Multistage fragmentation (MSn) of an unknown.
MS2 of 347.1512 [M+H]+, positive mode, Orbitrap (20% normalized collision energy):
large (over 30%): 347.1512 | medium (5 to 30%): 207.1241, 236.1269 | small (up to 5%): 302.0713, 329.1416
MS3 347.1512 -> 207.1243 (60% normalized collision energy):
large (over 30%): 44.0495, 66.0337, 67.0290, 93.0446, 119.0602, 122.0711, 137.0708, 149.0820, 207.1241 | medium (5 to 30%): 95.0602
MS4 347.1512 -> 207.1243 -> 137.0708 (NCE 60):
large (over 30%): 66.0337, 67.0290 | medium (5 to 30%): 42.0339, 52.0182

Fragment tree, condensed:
C17H20FN4O3+ -(C7H5FO2)-> C10H15N4O+
Which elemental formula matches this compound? C17H19FN4O3. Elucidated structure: CC(Oc1ccc(F)cc1)C(=O)Nc1cc(N2CCOCC2)ncn1.
